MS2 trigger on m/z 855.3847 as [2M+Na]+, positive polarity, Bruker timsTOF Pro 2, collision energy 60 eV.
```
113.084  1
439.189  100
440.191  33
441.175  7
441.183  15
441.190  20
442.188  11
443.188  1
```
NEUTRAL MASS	416.1979
FORMULA	C22H29ClN4O2
SMILES	CC(C)C(=O)N1CCC(C(=O)NC(C)C(c2ccccc2Cl)n2cccn2)CC1
